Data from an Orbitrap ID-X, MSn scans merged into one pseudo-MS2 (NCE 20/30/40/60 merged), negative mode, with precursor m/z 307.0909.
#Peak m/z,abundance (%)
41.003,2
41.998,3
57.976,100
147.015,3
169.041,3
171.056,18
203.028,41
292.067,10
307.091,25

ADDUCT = [M-H]-
FORMULA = C18H16N2OS
PRECURSOR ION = C18H15N2OS-
FRAGMENTS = 292.067 C17H12N2OS-; 203.028 C10H7N2OS-; 171.056 C10H7N2O-
NEUTRAL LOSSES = CH3 (a methyl radical) to 292.067
DIAGNOSTIC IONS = 41.998 = cyanate
SMILES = c1(=O)cc(-c2ccccc2)[nH]c(SC(C)c2ccccc2)n1
